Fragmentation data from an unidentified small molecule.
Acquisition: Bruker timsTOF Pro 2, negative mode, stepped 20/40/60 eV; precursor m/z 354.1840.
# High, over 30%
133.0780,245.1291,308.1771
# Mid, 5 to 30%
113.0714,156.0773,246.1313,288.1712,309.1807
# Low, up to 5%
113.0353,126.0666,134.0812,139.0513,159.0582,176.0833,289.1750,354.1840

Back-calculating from [M+HCOO]-, 354.1840 - 44.9982 yields a neutral mass of 309.1858 Da.
Of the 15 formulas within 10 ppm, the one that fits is C16H24FN3O2 (+1.8 ppm, RDBE 6).
Peak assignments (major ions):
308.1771 C16H23FN3O2-, loss of formic acid from the adduct (CH2O2)
288.1712 C16H22N3O2-, loss of CH3FO2
245.1291 C14H17N2O2-, loss of C3H8FNO2
156.0773 C6H10N3O2-, loss of C11H15FO2
133.0780 C5H10FN2O-, loss of C12H15NO3
113.0714 C5H9N2O-, loss of C12H16FNO3
Identified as Cc1cccc(C(C)CNC(=O)NC(C)C(=O)NCCF)c1 (molecular formula C16H24FN3O2).
Mirror-image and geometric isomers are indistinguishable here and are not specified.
